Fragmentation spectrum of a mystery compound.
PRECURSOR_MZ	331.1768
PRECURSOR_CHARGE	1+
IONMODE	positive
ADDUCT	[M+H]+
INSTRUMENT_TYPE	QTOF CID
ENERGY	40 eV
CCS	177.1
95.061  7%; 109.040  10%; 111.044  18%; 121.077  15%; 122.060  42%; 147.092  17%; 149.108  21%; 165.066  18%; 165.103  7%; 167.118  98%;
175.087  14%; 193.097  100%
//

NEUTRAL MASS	330.1692
PRECURSOR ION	C17H23N4O3+
FRAGMENTS	193.097 C10H13N2O2+; 167.118 C9H15N2O+; 122.060 C7H8NO+
FORMULA	C17H22N4O3
RDBE	9
GROUPS	amide, methoxy, pyridine, imidazole
SMILES	COc1ccc(CNC(=O)C2CCCOC2c2nccn2C)nc1
